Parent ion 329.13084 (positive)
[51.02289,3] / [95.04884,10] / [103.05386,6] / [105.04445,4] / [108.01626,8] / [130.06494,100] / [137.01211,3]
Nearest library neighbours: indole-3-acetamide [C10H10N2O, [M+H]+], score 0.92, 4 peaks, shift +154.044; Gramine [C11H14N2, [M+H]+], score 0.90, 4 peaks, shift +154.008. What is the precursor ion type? [M+H]+. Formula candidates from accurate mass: C12H23Cl2FN4O (+0.8 ppm), C18H20N2O2S (-3.0 ppm), C15H22Cl2N4 (+4.3 ppm); 30 CHNOPSFCl formulas within 5 ppm. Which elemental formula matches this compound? C18H20N2O2S. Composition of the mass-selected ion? C18H21N2O2S+. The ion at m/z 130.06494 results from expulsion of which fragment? C9H13NO2S. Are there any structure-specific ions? 130.06494 = indolylmethyl (quinolinium). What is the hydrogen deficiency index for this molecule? 10. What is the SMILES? Cc1ccc(CNC(=O)CCSCc2c[nH]c3ccccc23)o1. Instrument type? Orbitrap ID-X. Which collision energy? 60% (normalized).
